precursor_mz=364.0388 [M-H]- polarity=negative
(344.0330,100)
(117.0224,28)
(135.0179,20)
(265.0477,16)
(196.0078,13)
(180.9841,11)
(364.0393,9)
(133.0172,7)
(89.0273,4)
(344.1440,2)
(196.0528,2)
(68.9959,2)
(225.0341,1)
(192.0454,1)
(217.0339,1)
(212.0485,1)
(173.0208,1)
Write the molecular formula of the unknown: C13H11F4N3O3S. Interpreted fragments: 344.0330 C13H9F3N3O3S-, 135.0179 C4H2F3N2-, 117.0224 C7H3NO-. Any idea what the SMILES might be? CS(=O)(=O)c1ccc(F)c(NC(=O)Cn2ccc(C(F)(F)F)n2)c1. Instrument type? Bruker timsTOF Pro 2. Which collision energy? stepped 20/40/60 eV. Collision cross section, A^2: 178.4.
